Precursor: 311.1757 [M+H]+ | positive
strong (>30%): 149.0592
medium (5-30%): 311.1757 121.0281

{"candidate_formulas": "C19H22N2O2 (+1.0 ppm), C12H22N8S (-1.3 ppm), C14H25F3N2S (-2.0 ppm), C13H28Cl2N4 (-2.2 ppm), C16H23FN2O3 (-2.7 ppm); 14 CHNOPSFCl formulas within 5 ppm", "formula": "C19H22N2O2", "precursor_ion": "C19H23N2O2+", "groups": "amide; aniline nitrogen; benzene ring; pyrrolidine", "smiles": "CCOc1ccc(C(=O)Nc2ccccc2N2CCCC2)cc1", "name": "4-ethoxy-N-(2-pyrrolidin-1-ylphenyl)benzamide", "instrument": "Orbitrap ID-X", "collision_energy": "30% (normalized)"}
